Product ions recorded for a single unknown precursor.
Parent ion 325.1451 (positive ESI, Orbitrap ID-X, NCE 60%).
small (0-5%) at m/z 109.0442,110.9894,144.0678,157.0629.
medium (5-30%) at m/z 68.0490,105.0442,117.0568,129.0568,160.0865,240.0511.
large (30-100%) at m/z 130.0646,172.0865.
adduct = [M+H]+
formula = C18H17FN4O
smiles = c1c(-c2ccccn2)nn(C)c1CNC(=O)Cc1ccc(F)cc1
